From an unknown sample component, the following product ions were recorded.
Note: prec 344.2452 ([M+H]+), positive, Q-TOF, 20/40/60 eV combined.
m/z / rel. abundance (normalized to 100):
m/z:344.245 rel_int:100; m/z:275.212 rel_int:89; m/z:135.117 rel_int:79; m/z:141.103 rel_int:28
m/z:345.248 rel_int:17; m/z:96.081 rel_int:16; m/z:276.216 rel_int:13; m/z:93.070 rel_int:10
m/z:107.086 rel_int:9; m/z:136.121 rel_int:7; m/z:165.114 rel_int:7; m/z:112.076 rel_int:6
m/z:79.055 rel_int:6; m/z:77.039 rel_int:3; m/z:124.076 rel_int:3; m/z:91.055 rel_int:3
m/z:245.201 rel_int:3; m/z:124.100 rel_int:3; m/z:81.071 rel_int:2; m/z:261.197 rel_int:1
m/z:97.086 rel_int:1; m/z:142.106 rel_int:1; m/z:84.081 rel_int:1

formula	C19H29N5O
smiles	O=C(CN1CCCC1Cn1ccnn1)NC1C2CC3CC(C2)CC1C3
